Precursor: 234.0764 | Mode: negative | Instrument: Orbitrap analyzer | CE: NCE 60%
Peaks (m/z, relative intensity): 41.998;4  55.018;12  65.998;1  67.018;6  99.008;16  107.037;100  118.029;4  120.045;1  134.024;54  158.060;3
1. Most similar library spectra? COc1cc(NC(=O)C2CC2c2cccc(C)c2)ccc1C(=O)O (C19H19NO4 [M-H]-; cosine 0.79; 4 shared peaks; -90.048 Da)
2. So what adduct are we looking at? [M-H]-
3. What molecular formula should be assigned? C12H13NO4
4. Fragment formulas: 134.024 C7H4NO2-, 107.037 C6H5NO-, 99.008 C4H3O3-, 67.018 C4H3O-, 55.018 C3H3O-
5. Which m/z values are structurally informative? 41.998 = cyanate
6. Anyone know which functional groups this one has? carboxylic acid, lactam, methoxy, benzene ring
7. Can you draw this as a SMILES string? COc1ccccc1N1CC(C(=O)O)CC1=O
